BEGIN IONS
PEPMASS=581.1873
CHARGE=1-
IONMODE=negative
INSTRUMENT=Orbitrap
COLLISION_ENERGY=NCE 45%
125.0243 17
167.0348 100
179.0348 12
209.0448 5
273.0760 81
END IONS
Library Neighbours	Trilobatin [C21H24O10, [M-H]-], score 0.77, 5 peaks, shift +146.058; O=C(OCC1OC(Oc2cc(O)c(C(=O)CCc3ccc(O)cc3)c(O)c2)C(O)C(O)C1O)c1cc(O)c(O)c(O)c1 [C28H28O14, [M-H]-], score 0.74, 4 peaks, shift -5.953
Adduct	[M-H]-
Formula	C27H34O14
Fragments	273.0760 C15H13O5-; 167.0348 C8H7O4-; 125.0243 C6H5O3-
Class	Flavonoids / Flavonoid glycosides
Smiles	CC1OC(OC2C(Oc3cc(O)c(C(=O)CCc4ccc(O)cc4)c(O)c3)OC(CO)C(O)C2O)C(O)C(O)C1O
Name	naringin dihydrochalcone
